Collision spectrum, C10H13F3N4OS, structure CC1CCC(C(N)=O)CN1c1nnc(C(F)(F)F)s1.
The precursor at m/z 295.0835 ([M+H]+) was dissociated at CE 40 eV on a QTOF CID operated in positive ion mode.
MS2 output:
195.979 17
181.999 26 C4H3F3N3S+
170.984 16
109.066 17 C7H9O+
108.081 28 C7H10N+
91.055 14 C7H7+
81.070 100 C6H9+
79.055 46 C6H7+
